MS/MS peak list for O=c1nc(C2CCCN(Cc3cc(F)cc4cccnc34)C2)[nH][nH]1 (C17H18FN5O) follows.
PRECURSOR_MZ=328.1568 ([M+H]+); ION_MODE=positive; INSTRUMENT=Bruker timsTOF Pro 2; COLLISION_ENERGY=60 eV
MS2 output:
113.039 20
133.045 247
134.042 105
140.050 167
159.048 92
160.056 999
CCS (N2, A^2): 173.9
